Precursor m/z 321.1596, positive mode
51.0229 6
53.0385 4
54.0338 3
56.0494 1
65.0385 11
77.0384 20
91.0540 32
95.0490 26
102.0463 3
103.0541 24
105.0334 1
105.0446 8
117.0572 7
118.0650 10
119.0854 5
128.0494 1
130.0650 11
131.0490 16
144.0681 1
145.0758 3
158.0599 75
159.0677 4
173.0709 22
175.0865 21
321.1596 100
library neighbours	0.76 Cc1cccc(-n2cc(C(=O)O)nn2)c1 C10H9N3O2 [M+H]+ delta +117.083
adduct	[M+H]+
formula	C20H20N2O2
fragments	175.0865 C10H11N2O+; 173.0709 C10H9N2O+; 158.0599 C10H8NO+; 131.0490 C9H7O+; 130.0650 C9H8N+; 103.0541 C8H7+; 91.0540 C7H7+; 77.0384 C6H5+
diagnostic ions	91.0540 = benzyl/tropylium; 77.0384 = phenyl
groups	amide; benzene ring; pyridine; furan
smiles	CCC(C(=O)NCc1ccc(-c2ccoc2)nc1)c1ccccc1
instrument	Orbitrap ID-X, MSn scans merged into one pseudo-MS2
collision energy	stepped or merged NCE 20/40/45/60
